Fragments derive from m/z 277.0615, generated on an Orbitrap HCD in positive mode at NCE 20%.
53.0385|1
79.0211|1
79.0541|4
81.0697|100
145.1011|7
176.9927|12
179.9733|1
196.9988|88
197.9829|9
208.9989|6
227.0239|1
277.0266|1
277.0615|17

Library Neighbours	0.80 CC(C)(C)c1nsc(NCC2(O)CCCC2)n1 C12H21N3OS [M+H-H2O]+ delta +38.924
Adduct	[M+H-H2O]+
Formula	C11H13F3N2O2S
Precursor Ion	C11H12F3N2OS+
Smiles	C(=O)(NCC1(O)CCCC1)c1ncsc1C(F)(F)F
